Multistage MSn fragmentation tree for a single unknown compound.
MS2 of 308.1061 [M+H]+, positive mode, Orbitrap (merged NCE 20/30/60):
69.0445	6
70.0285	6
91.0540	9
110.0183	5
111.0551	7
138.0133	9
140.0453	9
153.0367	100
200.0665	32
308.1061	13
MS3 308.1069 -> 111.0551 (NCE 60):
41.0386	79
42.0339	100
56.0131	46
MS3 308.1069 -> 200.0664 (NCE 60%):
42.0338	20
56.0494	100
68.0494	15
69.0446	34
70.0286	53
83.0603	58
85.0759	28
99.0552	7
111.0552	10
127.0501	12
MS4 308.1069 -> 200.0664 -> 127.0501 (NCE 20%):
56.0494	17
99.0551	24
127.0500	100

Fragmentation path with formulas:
C14H18N3O3S+ -(C9H11NO2S)-> C5H7N2O+
{"formula": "C14H17N3O3S", "smiles": "CCc1sc(C(=O)N2CCN3C(=O)NC(=O)C3C2)cc1C"}
